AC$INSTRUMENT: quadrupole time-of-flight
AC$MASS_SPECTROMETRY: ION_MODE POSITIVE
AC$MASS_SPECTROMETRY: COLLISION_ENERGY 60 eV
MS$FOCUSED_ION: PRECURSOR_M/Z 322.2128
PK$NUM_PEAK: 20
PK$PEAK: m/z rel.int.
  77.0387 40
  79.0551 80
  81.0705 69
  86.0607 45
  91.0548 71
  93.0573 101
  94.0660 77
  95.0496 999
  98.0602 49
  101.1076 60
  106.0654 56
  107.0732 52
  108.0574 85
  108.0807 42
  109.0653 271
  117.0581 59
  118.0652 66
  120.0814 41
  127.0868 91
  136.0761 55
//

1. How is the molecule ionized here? [M+H]+
2. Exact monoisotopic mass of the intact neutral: 321.2052
3. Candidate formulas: C17H27N3O3 (+0.9 ppm), C10H27N9OS (-1.3 ppm), C14H28FN3O4 (-2.7 ppm), C17H30ClF2N (+6.3 ppm), C15H24FN7 (-6.8 ppm); 15 CHNOPSFCl formulas within 10 ppm
4. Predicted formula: C17H27N3O3
5. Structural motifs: amide; tertiary amine; piperazine; morpholine; furan
6. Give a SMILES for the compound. Cc1ccc(C2CN(CCC(=O)N3CCN(C)CC3)CCO2)o1
